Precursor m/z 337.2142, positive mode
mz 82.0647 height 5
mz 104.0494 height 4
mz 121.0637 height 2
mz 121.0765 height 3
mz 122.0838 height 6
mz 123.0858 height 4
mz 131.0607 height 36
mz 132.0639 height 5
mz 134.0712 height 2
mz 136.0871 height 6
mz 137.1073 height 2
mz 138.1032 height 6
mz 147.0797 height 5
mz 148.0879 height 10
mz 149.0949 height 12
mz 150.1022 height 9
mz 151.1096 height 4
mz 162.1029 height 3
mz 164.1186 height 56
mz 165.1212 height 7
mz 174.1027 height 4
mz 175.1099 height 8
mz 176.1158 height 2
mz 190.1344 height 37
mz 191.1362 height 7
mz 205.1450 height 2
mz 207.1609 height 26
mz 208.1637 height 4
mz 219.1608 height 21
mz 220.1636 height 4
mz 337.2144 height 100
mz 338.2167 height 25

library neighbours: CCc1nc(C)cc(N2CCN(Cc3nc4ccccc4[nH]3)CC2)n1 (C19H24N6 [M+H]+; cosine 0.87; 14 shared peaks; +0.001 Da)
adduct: [M+H]+
formula: C19H24N6
rdbe: 11
groups: tertiary amine, benzene ring, piperazine, imidazole, pyrimidine
smiles: CC(C)c1cc(N2CCN(Cc3nc4ccccc4[nH]3)CC2)ncn1
name: 2-({4-[6-(propan-2-yl)pyrimidin-4-yl]piperazin-1-yl}methyl)-1H-1,3-benzodiazole
instrument: Bruker timsTOF Pro 2
collision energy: stepped 20/40/60 eV
ccs: 190.7
